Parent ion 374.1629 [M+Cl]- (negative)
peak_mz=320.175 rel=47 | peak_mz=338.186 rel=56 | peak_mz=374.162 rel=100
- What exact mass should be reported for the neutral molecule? 339.1947
- Anyone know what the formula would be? C20H25N3O2
- Assign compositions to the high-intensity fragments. 338.186 C20H24N3O2-; 320.175 C20H22N3O-
- Which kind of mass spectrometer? Orbitrap ID-X, MSn scans merged into one pseudo-MS2
- Collision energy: merged NCE 15/20/40/60
